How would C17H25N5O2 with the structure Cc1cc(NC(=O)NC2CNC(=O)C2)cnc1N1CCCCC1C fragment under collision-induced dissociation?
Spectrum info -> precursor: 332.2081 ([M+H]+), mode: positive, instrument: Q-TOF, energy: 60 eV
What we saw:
mz:
232.145 230.130 174.067 162.067 150.067 149.059 136.088 133.041 123.080 107.061 105.045 84.045
intensity:
0.08 0.05 0.06 1.00 0.56 0.05 0.07 0.57 0.15 0.08 0.16 0.06
